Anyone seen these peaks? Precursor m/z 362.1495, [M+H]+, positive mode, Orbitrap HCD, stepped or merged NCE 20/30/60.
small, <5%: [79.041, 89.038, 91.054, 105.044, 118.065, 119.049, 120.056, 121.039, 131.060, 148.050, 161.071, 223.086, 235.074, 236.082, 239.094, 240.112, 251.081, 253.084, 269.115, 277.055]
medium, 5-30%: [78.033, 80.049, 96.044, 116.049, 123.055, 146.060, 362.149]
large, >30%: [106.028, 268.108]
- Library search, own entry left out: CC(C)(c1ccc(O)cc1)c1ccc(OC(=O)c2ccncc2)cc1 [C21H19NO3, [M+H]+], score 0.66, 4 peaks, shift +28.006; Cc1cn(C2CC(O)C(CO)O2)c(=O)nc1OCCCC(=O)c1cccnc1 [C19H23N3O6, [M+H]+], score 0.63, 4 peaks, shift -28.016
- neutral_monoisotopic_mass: 361.1426
- Candidate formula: C21H19N3O3
- Annotated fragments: 268.108 C15H14N3O2+, 116.049 C8H6N+, 106.028 C6H4NO+, 80.049 C5H6N+, 78.033 C5H4N+
- What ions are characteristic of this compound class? 91.054 = benzyl/tropylium
- Unsaturation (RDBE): 14
- Annotated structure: COc1ccc(C=NNC(=O)c2cccnc2)cc1COc1ccccc1
